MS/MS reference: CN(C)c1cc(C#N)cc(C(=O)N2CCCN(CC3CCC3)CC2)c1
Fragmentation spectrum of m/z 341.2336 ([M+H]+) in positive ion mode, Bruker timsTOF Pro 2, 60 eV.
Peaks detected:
{77.039, 7}; {90.034, 2}; {91.055, 18}; {93.057, 3}; {103.042, 4}; {104.050, 21}; {105.044, 3}; {116.050, 12}; {117.045, 3}; {117.057, 11}; {118.065, 30}; {119.060, 2}; {128.050, 10}; {129.045, 8}; {130.053, 47}; {143.061, 8}; {145.077, 100}; {173.072, 21}; {202.099, 4}
CCS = 190.2
